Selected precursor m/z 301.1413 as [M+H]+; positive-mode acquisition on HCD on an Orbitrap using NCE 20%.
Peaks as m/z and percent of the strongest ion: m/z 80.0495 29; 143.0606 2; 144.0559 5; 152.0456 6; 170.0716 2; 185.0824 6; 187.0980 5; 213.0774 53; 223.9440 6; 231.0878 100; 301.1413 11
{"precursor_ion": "C14H17N6O2+", "formula": "C14H16N6O2", "smiles": "CC1=C(C(=O)OC(C)C)C(c2cccnc2)n2nnnc2N1", "name": "isopropyl 5-methyl-7-(3-pyridinyl)-4,7-dihydrotetraazolo[1,5-a]pyrimidine-6-carboxylate"}
